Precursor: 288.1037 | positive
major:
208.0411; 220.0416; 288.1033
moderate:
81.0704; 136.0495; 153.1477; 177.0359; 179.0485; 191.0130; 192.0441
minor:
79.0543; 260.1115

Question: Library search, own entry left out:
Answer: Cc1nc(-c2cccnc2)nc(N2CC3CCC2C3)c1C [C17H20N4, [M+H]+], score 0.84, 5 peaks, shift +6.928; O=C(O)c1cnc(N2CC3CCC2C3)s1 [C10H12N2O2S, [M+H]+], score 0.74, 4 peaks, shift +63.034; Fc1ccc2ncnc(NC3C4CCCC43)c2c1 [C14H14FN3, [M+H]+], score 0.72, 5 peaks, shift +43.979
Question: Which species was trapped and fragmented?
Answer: [M+H-H2O]+
Question: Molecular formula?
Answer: C16H16FNO4
Question: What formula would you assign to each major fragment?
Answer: 220.0416 C11H7FNO3+, 208.0411 C10H7FNO3+, 81.0704 C6H9+
Question: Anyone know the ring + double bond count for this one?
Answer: 9
Question: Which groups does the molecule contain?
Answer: amide, alcohol, benzene ring, aryl fluoride
Question: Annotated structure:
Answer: O=C(NCC1(O)CCCC1)c1cc(=O)c2ccc(F)cc2o1
Question: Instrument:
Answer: Bruker timsTOF Pro 2
Question: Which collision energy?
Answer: 20 eV
Question: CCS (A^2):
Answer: 168.6
